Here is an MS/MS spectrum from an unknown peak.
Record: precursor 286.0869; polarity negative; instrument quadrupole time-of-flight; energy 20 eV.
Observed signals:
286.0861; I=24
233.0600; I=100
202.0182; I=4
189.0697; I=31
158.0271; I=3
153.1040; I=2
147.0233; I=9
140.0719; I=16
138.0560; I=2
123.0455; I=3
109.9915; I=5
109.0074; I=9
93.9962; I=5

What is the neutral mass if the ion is [M-H]-? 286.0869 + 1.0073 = 287.0942 Da.
Mass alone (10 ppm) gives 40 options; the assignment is C11H17N3O4S, error +0.7 ppm, RDBE 5.
My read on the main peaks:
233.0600 C8H13N2O4S-, loss of C3H3N
202.0182 C7H8NO4S-, loss of C4H8N2
189.0697 C7H13N2O2S-, loss of C4H3NO2
147.0233 C4H7N2O2S-, loss of C7H9NO2
140.0719 C7H10NO2-, loss of C4H6N2O2S
109.0074 CH5N2O2S-, loss of C10H11NO2
93.9962 CH4NO2S-, loss of C10H12N2O2
Product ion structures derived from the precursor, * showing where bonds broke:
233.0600 *N(C)S(=O)(=O)N1CC2CC1(C(=O)O)C2C
202.0182 *S(=O)(=O)N1CC2CC1(C(=O)O)C2C
189.0697 *N(C)S(=O)(=O)N1CC2CC1(*)C2C
147.0233 *S(=O)(=O)N(C)CCC#N
ID: CC1C2CN(S(=O)(=O)N(C)CCC#N)C1(C(=O)O)C2  FORMULA: C11H17N3O4S
A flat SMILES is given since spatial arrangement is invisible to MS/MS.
